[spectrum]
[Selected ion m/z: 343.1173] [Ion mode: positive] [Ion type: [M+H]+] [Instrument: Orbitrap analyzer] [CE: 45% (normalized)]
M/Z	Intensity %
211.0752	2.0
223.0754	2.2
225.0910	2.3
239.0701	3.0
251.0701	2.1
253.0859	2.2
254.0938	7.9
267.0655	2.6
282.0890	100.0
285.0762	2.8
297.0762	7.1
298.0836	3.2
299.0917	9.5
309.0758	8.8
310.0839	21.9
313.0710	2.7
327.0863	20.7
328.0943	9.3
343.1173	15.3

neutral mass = 342.1103
formula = C19H18O6
smiles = COc1ccc(-c2oc3cc(OC)cc(OC)c3c(=O)c2OC)cc1
name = Tetramethylkaempferol
